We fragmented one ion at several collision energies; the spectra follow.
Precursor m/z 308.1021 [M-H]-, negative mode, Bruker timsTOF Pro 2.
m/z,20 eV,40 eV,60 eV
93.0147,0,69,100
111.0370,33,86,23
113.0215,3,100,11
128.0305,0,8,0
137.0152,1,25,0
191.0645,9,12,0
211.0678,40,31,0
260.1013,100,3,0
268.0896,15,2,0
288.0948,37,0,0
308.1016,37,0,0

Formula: C15H14F3N3O
Smiles: CC(c1cc(F)ccc1F)N(C)C(=O)Nc1ccncc1F
Name: 1-[1-(2,5-difluorophenyl)ethyl]-3-(3-fluoropyridin-4-yl)-1-methylurea
